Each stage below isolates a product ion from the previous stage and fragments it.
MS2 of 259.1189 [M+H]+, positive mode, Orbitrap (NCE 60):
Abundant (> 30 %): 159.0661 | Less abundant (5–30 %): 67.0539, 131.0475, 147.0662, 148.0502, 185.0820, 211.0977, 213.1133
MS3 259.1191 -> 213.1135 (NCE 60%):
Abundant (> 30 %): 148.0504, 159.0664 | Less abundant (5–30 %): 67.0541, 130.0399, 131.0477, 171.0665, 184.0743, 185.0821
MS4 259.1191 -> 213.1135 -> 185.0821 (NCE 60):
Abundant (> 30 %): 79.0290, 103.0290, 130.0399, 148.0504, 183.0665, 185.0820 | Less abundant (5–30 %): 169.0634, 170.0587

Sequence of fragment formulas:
C13H15N4O2+ -(CH2O2)-> C12H13N4+ -(C2H4)-> C10H9N4+
{"formula": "C13H14N4O2", "smiles": "O=C(O)C1CCN(c2ccc3nccnc3n2)CC1"}
